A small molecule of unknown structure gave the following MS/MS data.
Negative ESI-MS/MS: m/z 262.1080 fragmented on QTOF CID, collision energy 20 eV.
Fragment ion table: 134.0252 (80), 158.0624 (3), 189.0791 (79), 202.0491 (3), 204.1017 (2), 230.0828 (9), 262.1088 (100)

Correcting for [M-H]-, the parent compound comes out at 262.1080 + 1.0073 = 263.1153 Da.
15 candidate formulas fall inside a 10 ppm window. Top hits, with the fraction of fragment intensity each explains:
C14H17NO4 -1.8 ppm, 100%
C8H18N5O3P +2.1 ppm, 55%
C7H14FN7O3 +4.0 ppm, 55%
C5H16F3N7S +4.9 ppm, 95%
C10H13N7O2 +8.4 ppm, 95%
Flag: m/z 230.0828 has no C10H13N7O2-derived formula; C14H17NO4 gives C13H12NO3-.
Formula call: C14H17NO4 | -1.8 ppm | RDBE 7
Main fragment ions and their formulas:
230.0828 C13H12NO3-, loss of methanol (CH4O)
189.0791 C11H11NO2-, loss of C3H5O2
134.0252 C7H4NO2-, loss of C7H12O2
Proposed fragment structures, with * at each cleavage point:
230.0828 *C(=O)COc1cccc(NC(=O)C2CCC2)c1
189.0791 *Oc1cccc(NC(=O)C2CCC2)c1
134.0252 *Oc1cccc(NC(*)=O)c1
Identified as COC(=O)COc1cccc(NC(=O)C2CCC2)c1 (molecular formula C14H17NO4).
